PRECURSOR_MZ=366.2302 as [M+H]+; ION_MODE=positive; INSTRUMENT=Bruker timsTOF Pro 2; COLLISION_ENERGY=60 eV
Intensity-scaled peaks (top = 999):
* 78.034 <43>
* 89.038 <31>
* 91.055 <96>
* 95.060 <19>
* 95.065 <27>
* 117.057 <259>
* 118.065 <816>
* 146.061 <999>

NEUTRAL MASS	365.2216
PRECURSOR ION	C21H28N5O+
FRAGMENTS	146.061 C9H8NO+; 118.065 C8H8N+; 117.057 C8H7N+; 91.055 C7H7+; 78.034 C5H4N+
DIAGNOSTIC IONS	91.055 = benzyl/tropylium
FORMULA	C21H27N5O
RDBE	11
GROUPS	amide; secondary amine; aniline nitrogen; benzene ring; piperidine; imidazole
SMILES	Cn1ccnc1CN(C(=O)c1ccc2c(c1)CCN2)C1CC12CCNCC2
